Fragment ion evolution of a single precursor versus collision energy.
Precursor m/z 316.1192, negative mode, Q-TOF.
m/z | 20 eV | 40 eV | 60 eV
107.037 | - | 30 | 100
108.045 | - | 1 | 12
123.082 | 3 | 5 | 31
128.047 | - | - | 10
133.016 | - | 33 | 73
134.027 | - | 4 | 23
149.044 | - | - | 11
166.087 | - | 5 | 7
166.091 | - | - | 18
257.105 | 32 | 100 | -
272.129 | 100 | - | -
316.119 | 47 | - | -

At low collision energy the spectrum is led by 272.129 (C16H18NO3-); at high energy, 107.037 (C6H5NO-) takes over.
Question: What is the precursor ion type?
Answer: [M-H]-
Question: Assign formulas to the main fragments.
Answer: 272.129 C16H18NO3-, 257.105 C15H15NO3-, 123.082 C8H11O-, 108.045 C6H6NO-, 107.037 C6H5NO-
Question: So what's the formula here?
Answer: C17H19NO5
Question: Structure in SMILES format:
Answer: COc1cc(C(=O)O)ccc1NC(=O)c1cc(C(C)C)oc1C
Question: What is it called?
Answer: 3-methoxy-4-[2-methyl-5-(propan-2-yl)furan-3-amido]benzoic acid
